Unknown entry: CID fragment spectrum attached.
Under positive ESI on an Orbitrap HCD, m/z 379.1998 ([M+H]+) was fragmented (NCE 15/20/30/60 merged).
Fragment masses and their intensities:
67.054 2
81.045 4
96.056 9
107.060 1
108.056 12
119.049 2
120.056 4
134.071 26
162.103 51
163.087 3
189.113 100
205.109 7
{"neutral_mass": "378.1917", "precursor_ion": "C19H23N8O+", "formula": "C19H22N8O", "rdbe": "13", "groups": "amide, benzene ring, piperidine", "smiles": "Cc1ccc(-c2nnn(CC(=O)NC3CCCN(c4cccnn4)C3)n2)cc1"}
